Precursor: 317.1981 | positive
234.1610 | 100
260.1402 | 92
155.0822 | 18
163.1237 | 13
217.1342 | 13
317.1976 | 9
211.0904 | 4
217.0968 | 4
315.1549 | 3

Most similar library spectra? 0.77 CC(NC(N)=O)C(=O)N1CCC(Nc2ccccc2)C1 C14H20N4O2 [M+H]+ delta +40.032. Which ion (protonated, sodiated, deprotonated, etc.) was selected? [M+H]+. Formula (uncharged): C17H24N4O2. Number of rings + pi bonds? 8. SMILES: O=C(NCCC(=O)N1CCN(c2ccccc2)CC1)NC1CC1. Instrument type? Bruker timsTOF Pro 2. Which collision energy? 20 eV. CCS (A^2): 177.2.
